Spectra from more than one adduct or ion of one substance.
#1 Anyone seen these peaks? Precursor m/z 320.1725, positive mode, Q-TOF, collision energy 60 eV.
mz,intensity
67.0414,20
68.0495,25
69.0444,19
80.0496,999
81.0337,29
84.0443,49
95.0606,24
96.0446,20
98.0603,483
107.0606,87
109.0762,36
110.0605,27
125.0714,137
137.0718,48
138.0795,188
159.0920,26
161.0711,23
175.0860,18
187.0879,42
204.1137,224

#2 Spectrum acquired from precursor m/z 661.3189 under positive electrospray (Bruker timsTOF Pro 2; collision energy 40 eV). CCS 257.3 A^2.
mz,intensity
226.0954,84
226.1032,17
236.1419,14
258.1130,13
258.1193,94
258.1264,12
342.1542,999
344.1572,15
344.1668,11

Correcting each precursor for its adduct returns 319.1652 from 320.1725 as [M+H]+, 319.1648 from 661.3189 as [2M+Na]+.
formula	C15H21N5O3
fragments	from the [2M+Na]+ precursor, 342.1542 C15H21N5NaO3+; 226.0954 C11H13N3NaO+
smiles	CCc1cc(O)nc(CN2CC(OC)CC2c2nc(C)no2)n1
